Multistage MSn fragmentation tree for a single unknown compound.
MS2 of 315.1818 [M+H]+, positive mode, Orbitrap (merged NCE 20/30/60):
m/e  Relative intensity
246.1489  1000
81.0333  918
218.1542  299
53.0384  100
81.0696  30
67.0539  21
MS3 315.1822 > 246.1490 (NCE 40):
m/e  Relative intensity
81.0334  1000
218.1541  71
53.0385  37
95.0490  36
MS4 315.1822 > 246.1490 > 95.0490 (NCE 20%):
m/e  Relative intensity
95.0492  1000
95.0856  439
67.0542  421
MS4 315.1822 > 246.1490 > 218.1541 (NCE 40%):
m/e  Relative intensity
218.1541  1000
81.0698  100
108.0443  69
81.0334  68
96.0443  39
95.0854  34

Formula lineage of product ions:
C17H23N4O2+ -(C2H3N3)-> C15H20NO2+ -(C9H13NO)-> C6H7O+
C17H23N4O2+ -(C2H3N3)-> C15H20NO2+ -(CO)-> C14H20NO+
formula: C17H22N4O2
smiles: O=C(c1ccc(Cn2ccnn2)o1)N1CCC2(CCCC2)CC1
